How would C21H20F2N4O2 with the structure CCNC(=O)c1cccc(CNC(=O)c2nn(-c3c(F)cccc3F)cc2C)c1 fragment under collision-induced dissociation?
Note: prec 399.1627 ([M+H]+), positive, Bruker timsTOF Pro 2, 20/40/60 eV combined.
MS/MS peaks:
91.0543:34 119.0494:75 134.0603:3 140.0310:12 153.0429:3 162.0916:29 166.0466:3 173.0513:6 187.0866:3 193.0570:2 221.0524:100 311.0994:4 354.1055:91 356.1565:3 382.1371:3 399.1633:28
